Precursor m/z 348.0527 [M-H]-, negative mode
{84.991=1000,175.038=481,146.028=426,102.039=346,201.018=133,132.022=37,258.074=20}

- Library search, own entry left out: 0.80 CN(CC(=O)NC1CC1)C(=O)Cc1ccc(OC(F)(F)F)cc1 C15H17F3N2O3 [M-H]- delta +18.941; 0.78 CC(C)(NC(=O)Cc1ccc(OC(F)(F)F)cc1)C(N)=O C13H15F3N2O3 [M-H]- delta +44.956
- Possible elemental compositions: C14H14F3NO4S (+1.2 ppm), C9H18ClF2N5OS2 (-2.7 ppm), C16H16Cl2F3N (-3.5 ppm), C14H18Cl2FN3S (+4.9 ppm), C11H10F3N5O5 (-9.8 ppm); 100 CHNOPSFCl formulas within 10 ppm
- Formula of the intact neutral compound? C14H14F3NO4S
- Which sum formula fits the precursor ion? C14H13F3NO4S-
- Formula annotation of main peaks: 175.038 C8H6F3O-; 146.028 C5H8NO2S-; 84.991 CF3O-
- Which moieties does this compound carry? carboxylic acid, amide, thioether, benzene ring, trifluoromethyl
- Resolved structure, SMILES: O=C(Cc1ccc(OC(F)(F)F)cc1)NC1(C(=O)O)CCSC1
- Instrument: Bruker timsTOF Pro 2
- CE: 40 eV
- CCS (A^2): 180.0
